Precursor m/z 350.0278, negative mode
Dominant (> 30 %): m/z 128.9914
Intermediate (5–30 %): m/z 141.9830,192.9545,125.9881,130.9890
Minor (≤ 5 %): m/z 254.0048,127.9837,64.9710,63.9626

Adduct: [M-H]-
Formula: C13H15ClFNO5S
Rdbe: 6
Groups: carboxylic acid, methoxy, sulfonamide, benzene ring, pyrrolidine, aryl fluoride, aryl chloride
Smiles: COCC1(C(=O)O)CCCN1S(=O)(=O)c1cccc(Cl)c1F
Name: 1-(3-chloro-2-fluorobenzenesulfonyl)-2-(methoxymethyl)pyrrolidine-2-carboxylic acid
Instrument: Bruker timsTOF Pro 2
Collision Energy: 40 eV
Ccs: 169.1
